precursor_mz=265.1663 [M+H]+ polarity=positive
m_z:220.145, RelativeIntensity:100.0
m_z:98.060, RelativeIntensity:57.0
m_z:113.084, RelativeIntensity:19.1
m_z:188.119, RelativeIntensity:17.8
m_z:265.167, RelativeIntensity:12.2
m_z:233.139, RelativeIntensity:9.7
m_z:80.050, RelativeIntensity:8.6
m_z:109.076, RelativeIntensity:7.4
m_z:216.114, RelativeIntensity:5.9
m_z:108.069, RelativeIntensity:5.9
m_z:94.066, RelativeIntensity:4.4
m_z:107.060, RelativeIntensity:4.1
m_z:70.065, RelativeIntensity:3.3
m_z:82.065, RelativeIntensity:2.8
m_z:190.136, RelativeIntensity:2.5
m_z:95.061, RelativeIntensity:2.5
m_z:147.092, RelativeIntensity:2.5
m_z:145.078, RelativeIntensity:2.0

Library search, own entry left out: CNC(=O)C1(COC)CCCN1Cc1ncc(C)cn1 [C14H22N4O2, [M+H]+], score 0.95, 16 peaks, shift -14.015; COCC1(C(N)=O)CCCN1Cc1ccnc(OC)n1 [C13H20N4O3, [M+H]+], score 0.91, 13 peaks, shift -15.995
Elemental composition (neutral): C13H20N4O2
Precursor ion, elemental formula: C13H21N4O2+
Assign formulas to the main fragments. 233.139 C12H17N4O+; 220.145 C12H18N3O+; 216.114 C12H14N3O+; 188.119 C11H14N3+; 109.076 C6H9N2+; 108.069 C6H8N2+; 98.060 C5H8NO+; 80.050 C5H6N+
Substructure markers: 70.065 = pyrrolinium (proline/pyrrolidine immonium)
Which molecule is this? 2-(methoxymethyl)-1-[(5-methylpyrimidin-2-yl)methyl]pyrrolidine-2-carboxamide
Putative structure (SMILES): c1(C)cnc(CN2CCCC2(COC)C(N)=O)nc1
Instrument: Bruker timsTOF Pro 2
Which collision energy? stepped 20/40/60 eV
CCS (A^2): 158.9
